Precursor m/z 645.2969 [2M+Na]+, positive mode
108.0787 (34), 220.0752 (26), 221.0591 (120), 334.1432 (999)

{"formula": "C16H22FNO4", "smiles": "COc1ccc(CCC(=O)NC(C)(C(=O)O)C(C)C)cc1F", "instrument": "Bruker timsTOF Pro 2", "collision_energy": "40 eV", "ccs": "234.7"}
